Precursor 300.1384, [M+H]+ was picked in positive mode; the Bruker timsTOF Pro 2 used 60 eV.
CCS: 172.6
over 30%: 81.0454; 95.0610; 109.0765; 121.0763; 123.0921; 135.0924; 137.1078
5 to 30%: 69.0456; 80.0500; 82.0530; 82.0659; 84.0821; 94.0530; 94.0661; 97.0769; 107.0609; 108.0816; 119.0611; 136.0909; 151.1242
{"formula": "C13H21N3O3S", "smiles": "c1(C2CCN(S(=O)(=O)C3COC3)CC2)ccnn1CC"}
